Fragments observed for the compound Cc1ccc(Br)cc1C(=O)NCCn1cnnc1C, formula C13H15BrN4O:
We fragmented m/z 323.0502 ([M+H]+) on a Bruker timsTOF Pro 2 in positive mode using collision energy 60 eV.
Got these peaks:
<pre>
- {89.039, 33}
- {90.047, 84}
- {168.965, 100}
- {196.961, 29}
- {240.001, 2}
</pre>
